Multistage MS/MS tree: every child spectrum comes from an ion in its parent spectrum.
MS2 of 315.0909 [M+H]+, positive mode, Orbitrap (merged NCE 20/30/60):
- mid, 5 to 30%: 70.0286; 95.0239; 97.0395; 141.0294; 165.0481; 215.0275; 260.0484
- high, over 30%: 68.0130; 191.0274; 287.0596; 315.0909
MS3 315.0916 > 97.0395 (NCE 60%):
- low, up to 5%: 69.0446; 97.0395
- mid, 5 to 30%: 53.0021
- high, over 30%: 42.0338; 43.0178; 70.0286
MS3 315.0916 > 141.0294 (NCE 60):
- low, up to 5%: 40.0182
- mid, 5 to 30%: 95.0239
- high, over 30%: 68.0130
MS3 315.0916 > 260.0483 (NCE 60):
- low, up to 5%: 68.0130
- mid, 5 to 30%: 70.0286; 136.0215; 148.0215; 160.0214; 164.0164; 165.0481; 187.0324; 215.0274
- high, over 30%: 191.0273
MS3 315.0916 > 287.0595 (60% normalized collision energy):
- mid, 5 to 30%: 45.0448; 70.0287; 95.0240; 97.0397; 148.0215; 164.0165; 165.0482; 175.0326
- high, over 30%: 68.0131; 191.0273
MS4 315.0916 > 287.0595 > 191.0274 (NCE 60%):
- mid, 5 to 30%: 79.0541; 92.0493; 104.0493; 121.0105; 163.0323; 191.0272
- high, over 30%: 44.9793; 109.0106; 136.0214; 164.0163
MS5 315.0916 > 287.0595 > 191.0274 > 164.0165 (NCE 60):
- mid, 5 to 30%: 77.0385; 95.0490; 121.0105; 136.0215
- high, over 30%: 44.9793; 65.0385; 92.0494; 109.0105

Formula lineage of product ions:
C15H15N4O2S+ -(C11H10N2OS)-> C4H5N2O+
C15H15N4O2S+ -(C3H5N)-> C12H10N3O2S+
C15H15N4O2S+ -(C2H4)-> C13H11N4O2S+ -(C4H4N2O)-> C9H7N2OS+ -(CHN)-> C8H6NOS+
Formula: C15H14N4O2S
Smiles: CCOc1cc(C(=O)Nc2nc3c(C)cccc3s2)ncn1
